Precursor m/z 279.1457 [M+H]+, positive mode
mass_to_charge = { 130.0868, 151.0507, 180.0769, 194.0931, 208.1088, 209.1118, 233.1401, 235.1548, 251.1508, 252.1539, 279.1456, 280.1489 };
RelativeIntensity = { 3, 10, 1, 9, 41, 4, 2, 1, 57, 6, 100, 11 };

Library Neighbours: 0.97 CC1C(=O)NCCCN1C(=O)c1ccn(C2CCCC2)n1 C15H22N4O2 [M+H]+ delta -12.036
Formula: C13H18N4O3
Neutral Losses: CO (carbon monoxide) to 251.1508
Smiles: CC1C(=O)NCCCN1C(=O)c1cc2n(n1)CCCO2
Name: (3S)-3-methyl-4-{5H,6H,7H-pyrazolo[3,2-b][1,3]oxazine-2-carbonyl}-1,4-diazepan-2-one
Instrument: Bruker timsTOF Pro 2
Collision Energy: 20 eV
Ccs: 161.6
